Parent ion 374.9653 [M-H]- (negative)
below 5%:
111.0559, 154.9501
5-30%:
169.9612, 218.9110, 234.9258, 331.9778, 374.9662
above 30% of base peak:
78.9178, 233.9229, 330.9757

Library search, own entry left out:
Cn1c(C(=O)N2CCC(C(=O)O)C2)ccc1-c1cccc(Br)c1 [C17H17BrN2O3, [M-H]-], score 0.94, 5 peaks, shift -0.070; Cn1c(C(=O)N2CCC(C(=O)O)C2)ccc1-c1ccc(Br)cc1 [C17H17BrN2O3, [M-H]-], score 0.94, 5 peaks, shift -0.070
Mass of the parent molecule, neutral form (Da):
375.9729
Write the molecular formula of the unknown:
C12H13BrN2O5S
Which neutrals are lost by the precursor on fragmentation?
CO2 (carbon dioxide) to 330.9757
Which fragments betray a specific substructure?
78.9178 = bromide
In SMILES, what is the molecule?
CN1CC(NS(=O)(=O)c2ccc(C(=O)O)cc2Br)CC1=O
What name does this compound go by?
3-bromo-4-[(1-methyl-5-oxopyrrolidin-3-yl)sulfamoyl]benzoic acid
Which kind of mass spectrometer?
Bruker timsTOF Pro 2
Collision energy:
stepped 20/40/60 eV
Collision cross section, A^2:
175.4
